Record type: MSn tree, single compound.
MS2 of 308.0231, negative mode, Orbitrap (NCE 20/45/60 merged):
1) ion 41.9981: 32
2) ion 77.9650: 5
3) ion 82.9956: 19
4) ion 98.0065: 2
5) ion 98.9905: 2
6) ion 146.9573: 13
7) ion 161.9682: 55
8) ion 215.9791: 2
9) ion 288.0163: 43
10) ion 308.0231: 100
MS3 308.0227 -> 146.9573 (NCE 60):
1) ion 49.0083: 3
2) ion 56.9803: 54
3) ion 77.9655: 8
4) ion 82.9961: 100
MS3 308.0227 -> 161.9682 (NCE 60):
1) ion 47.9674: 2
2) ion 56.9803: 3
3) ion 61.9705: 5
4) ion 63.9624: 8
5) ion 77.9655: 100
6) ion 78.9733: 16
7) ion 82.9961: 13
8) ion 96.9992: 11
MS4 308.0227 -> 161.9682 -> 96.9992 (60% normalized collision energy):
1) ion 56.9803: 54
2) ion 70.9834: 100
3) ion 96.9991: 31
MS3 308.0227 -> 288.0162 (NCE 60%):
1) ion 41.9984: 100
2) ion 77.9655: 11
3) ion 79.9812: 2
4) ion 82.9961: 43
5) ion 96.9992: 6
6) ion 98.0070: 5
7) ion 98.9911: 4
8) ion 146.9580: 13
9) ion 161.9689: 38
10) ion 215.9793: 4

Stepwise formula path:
C11H12F2NO3S2- -(C7H9F2NO)-> C4H3O2S2-
C11H12F2NO3S2- -(C7H8F2O)-> C4H4NO2S2-
C11H12F2NO3S2- -(FH)-> C11H11FNO3S2-
{"adduct": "[M-H]-", "formula": "C11H13F2NO3S2", "smiles": "O=C(NS(=O)(=O)c1ccsc1)C1CCCC(F)(F)C1"}
